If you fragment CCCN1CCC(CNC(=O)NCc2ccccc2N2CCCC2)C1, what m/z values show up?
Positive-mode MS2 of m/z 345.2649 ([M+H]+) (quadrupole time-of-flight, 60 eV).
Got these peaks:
#MZ | rel. int.
82.066 | 0.12
91.055 | 0.28
118.066 | 0.35
124.112 | 0.16
127.087 | 0.12
158.097 | 0.11
160.113 | 1.00
169.134 | 0.40
